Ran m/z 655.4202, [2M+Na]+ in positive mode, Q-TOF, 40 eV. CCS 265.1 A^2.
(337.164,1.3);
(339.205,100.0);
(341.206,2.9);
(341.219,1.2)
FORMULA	C19H28N2O2
PRECURSOR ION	C38H56N4NaO4+
